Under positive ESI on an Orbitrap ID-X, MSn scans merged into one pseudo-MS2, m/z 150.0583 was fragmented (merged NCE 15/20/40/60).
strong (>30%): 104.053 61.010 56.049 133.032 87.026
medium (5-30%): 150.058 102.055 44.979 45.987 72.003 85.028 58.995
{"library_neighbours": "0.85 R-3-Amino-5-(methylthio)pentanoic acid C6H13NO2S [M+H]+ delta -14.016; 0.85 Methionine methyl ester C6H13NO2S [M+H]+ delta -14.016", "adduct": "[M+H]+", "candidate_formulas": "C5H11NO2S (-0.2 ppm), C3H5F2N5 (-1.9 ppm)", "formula": "C5H11NO2S", "fragments": "104.053 C4H10NS+; 61.010 C2H5S+; 56.049 C3H6N+", "rdbe": "1", "np_class": "Amino acids and Peptides / Small peptides / Aminoacids", "groups": "carboxylic acid; primary amine; thioether", "smiles": "C(N)(CCSC)C(=O)O", "name": "methionine"}
